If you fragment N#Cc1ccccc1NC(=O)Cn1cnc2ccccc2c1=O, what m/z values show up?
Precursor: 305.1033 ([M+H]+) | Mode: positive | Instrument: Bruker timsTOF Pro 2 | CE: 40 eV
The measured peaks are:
102.034 -> 7 C7H4N+; 104.050 -> 3 C7H6N+; 129.045 -> 100 C8H5N2+; 130.029 -> 34 C8H4NO+; 131.061 -> 10 C8H7N2+; 132.045 -> 4 C8H6NO+; 147.056 -> 16 C8H7N2O+; 159.056 -> 71 C9H7N2O+
